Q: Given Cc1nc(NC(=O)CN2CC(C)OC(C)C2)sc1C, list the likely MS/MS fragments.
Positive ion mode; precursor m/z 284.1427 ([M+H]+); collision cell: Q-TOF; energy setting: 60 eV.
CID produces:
128.107 | 100 C7H14NO+;
110.097 | 63 C7H12N+;
84.081 | 40 C5H10N+;
70.066 | 27 C4H8N+;
85.089 | 22 C5H11N+;
95.073 | 18 C6H9N+;
98.097 | 16 C6H12N+;
86.060 | 12 C4H8NO+;
94.065 | 9 C6H8N+;
86.097 | 4 C5H12N+;
113.084 | 4 C6H11NO+
Ion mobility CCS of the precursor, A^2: 167.8
